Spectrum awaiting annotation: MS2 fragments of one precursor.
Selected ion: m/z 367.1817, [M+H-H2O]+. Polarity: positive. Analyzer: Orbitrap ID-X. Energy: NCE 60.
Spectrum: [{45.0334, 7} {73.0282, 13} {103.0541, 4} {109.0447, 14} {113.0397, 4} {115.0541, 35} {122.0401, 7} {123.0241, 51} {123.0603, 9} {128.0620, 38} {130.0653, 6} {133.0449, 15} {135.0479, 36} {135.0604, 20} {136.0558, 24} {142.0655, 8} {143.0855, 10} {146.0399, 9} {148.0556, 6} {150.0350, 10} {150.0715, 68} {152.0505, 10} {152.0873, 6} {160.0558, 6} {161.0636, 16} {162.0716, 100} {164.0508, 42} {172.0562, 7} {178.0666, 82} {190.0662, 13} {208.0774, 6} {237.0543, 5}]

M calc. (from [M+H-H2O]+): 367.1817 + 17.0033 = 384.1850 Da
Accurate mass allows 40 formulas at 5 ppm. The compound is C22H25FN2O3 (+0.2 ppm, 11 rings plus double bonds).
My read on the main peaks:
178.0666 C10H9FNO+, loss of C12H15NO
164.0508 C9H7FNO+, loss of C13H17NO
162.0716 C10H9FN+, loss of C12H15NO2
150.0715 C9H9FN+, loss of C13H15NO2
135.0479 C8H6FN+, loss of C14H18NO2
128.0620 C10H8+, loss of C12H16FN2O2
123.0241 C7H4FO+, loss of C15H20N2O
Pieces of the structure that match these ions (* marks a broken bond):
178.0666 *c1cc(F)ccc1N1CCOCC1
128.0620 *C(c1ccccc1)C1(*)CC1
123.0241 *C(=O)c1cc(F)ccc1*
It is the C22H25FN2O3 compound drawn as O=C(NCC1(C(O)c2ccccc2)CC1)c1cc(F)ccc1N1CCOCC1.
